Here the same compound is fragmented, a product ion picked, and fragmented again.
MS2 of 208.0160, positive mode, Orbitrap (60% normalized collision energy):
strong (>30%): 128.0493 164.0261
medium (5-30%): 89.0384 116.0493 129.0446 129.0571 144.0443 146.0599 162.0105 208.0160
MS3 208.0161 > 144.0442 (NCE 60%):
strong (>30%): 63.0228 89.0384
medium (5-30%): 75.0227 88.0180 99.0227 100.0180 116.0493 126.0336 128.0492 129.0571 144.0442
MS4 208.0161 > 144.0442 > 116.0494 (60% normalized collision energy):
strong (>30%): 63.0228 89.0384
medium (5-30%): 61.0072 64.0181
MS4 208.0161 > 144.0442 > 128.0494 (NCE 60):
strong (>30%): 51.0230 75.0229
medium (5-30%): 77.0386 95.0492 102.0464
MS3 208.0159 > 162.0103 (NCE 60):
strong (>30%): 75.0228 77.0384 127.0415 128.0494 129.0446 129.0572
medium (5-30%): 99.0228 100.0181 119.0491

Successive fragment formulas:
C10H7ClNO2+ -(CHClO)-> C9H6NO+ -(CO)-> C8H6N+
C10H7ClNO2+ -(CHClO)-> C9H6NO+ -(O)-> C9H6N+
C10H7ClNO2+ -(CH2O2)-> C9H5ClN+
What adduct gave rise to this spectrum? [M+H]+. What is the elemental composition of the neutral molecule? C10H6ClNO2. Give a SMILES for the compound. c1ccc2c(C(=O)O)ccc(Cl)c2n1.
